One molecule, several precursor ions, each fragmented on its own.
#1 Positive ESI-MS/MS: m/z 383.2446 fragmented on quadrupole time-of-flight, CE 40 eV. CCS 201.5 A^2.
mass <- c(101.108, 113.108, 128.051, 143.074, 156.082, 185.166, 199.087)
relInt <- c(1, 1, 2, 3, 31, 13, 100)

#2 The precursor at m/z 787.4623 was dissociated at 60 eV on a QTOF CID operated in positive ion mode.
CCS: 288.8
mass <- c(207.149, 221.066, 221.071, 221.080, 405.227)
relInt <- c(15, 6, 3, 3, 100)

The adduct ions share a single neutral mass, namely 382.2373 from 383.2446 as [M+H]+; 382.2365 from 787.4623 as [2M+Na]+.
Neutral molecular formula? C22H30N4O2. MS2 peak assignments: from the [2M+Na]+ precursor, 405.227 C22H30N4NaO2+, 221.071 C14H9N2O+, 207.149 C12H19N2O+. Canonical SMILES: CC1CN(C2CCOCC2)CCN1C(=O)NCCc1ccc2ccccc2n1.
